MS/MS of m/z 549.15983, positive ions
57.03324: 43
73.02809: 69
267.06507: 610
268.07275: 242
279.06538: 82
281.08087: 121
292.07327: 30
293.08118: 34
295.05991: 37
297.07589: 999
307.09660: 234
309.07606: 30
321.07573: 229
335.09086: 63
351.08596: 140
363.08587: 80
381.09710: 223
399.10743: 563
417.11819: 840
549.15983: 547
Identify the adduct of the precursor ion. [M+H]+
State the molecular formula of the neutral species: C26H28O13
Class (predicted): Isoflavonoids
Predicted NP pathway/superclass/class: Shikimates and Phenylpropanoids; Isoflavonoids
What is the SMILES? O1CC(O)C(O)C(O)C1OCC1OC(c2c(O)ccc3c(=O)c(-c4ccc(O)cc4)coc23)C(O)C(O)C1O
Which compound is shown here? Puerarin 6''-O-xyloside
MS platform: Orbitrap ID-X
CE: stepped or merged NCE 20/30/60
